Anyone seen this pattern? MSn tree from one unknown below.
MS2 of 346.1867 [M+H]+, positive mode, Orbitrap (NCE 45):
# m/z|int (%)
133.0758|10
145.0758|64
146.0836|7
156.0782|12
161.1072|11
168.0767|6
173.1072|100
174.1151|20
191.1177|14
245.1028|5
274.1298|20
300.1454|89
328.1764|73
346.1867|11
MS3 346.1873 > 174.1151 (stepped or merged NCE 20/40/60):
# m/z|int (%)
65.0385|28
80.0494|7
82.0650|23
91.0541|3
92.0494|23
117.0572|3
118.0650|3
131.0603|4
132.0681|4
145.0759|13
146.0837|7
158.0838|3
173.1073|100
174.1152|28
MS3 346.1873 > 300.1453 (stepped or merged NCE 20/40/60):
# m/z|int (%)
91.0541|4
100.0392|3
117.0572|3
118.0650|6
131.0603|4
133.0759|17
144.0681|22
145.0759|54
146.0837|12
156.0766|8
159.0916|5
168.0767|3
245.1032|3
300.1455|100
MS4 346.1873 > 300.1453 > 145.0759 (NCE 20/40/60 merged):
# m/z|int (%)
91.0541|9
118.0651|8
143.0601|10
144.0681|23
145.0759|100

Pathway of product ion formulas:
C17H24N5O3+ -(C6H10N3O3)-> C11H14N2+
C17H24N5O3+ -(C2H6O)-> C15H18N5O2+ -(C6H9N3O2)-> C9H9N2+
Based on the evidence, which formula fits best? C17H23N5O3
Suggested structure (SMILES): COc1cc(OC)nc(NCc2ccnc(N3CCCC(O)C3)c2)n1
